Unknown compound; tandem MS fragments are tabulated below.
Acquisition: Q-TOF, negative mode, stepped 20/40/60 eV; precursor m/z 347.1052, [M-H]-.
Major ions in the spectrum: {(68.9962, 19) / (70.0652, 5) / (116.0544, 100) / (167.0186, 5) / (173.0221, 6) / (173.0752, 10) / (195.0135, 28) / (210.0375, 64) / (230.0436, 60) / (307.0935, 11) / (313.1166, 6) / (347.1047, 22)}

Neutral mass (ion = [M-H]-): 347.1052 + 1.0073 = 348.1125 Da.
How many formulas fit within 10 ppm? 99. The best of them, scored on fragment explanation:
C8H19F3N8S2 -0.4 ppm, 91%
C15H19F3N2O2S +1.6 ppm, 100%
C10H20ClF3N6S +4.0 ppm, 91%
Looks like C15H19F3N2O2S is the answer: fragments fit, +1.6 ppm, RDBE 6.
Subformula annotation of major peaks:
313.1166 C15H16F3N2O2-, loss of hydrogen sulfide (H2S)
307.0935 C15H16FN2O2S-, loss of F2H2
230.0436 C10H7F3NO2-, loss of C5H11NS
210.0375 C10H6F2NO2-, loss of C5H12FNS
195.0135 C9H3F2NO2-, loss of C6H15FNS
173.0752 C7H13N2OS-, loss of C8H5F3O
173.0221 C8H4F3O-, loss of C7H14N2OS
116.0544 C5H10NS-, loss of C10H8F3NO2
68.9962 CF3-, loss of C14H18N2O2S
Assigned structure COc1ccc(C(NC(=O)N(C)C2CCSC2)C(F)(F)F)cc1; molecular formula C15H19F3N2O2S.
